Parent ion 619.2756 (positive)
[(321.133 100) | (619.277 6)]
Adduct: [2M+Na]+
Formula: C16H18N4O2
Fragments: 321.133 C16H18N4NaO2+
Instrument: Bruker timsTOF Pro 2
Collision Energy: 20 eV
Ccs: 241.5
